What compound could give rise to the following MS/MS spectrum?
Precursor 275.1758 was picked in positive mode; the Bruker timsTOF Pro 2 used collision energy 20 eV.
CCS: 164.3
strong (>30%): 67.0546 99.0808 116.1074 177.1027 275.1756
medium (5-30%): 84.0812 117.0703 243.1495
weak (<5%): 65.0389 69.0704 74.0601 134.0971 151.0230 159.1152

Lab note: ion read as [M+H]+, so M = 275.1758 - 1.0073 = 274.1685 Da.
10 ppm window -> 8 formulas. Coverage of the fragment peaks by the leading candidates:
C16H22N2O2 +1.4 ppm, 99%
C13H23FN2O3 -2.7 ppm, 77%
C14H27O3P -4.6 ppm, 43%
C9H19FN8O +7.1 ppm, 96%
Note: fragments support C16H22N2O2 best. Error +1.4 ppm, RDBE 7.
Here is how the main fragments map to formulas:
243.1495 C15H19N2O+, loss of methanol (CH4O)
177.1027 C10H13N2O+, loss of C6H10O
134.0971 C9H12N+, loss of C7H11NO2
117.0703 C9H9+, loss of C7H14N2O2
116.1074 C6H14NO+, loss of C10H9NO
99.0808 C6H11O+, loss of C10H12N2O
84.0812 C5H10N+, loss of C11H13NO2
74.0601 C3H8NO+, loss of C13H15NO
67.0546 C5H7+, loss of C11H16N2O2
Proposed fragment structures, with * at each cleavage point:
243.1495 *CC(NC(=O)NC1Cc2ccccc2C1)C1CC1
177.1027 *NC(=O)NC1Cc2ccccc2C1
134.0971 *NC1Cc2ccccc2C1
117.0703 *C1Cc2ccccc2C1
The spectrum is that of 3-(1-cyclopropyl-2-methoxyethyl)-1-(2,3-dihydro-1H-inden-2-yl)urea, C16H22N2O2, SMILES COCC(NC(=O)NC1Cc2ccccc2C1)C1CC1.
